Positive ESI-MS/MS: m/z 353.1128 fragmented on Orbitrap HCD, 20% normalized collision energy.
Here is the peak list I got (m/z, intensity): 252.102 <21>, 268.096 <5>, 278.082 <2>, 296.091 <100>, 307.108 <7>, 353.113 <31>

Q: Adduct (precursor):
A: [M+H]+
Q: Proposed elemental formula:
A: C19H16N2O5
Q: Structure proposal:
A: Cc1nc(C(=O)NCC(=O)O)c(O)c2ccc(Oc3ccccc3)cc12
Q: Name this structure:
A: Roxadustat
